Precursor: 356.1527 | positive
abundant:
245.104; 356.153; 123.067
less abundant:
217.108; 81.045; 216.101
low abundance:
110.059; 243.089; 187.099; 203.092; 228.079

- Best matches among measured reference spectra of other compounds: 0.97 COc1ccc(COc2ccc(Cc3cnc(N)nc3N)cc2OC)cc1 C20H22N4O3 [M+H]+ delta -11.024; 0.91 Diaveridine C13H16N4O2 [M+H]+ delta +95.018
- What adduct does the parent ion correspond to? [M+H]+
- So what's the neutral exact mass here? 355.1445
- Possible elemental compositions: C18H18FN5O2 (+2.7 ppm), C10H19F6N5O2 (+3.2 ppm), C11H23F2N7S2 (+8.4 ppm), C17H26ClN3OS (-8.7 ppm), C11H23FN5O5P (+9.4 ppm); 57 CHNOPSFCl formulas within 10 ppm
- From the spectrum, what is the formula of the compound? C18H18FN5O2
- Product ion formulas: 245.104 C12H13N4O2+; 217.108 C11H13N4O+; 216.101 C13H14NO2+; 123.067 C5H7N4+; 110.059 C6H8NO+
- Seeing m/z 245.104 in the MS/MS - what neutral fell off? C6H6FN
- Which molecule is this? 5-({4-[(6-fluoropyridin-3-yl)methoxy]-3-methoxyphenyl}methyl)pyrimidine-2,4-diamine
- Suggested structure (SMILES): COc1cc(Cc2cnc(N)nc2N)ccc1OCc1ccc(F)nc1
- Instrument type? Bruker timsTOF Pro 2
- Energy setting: 20/40/60 eV combined
- CCS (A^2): 175.1
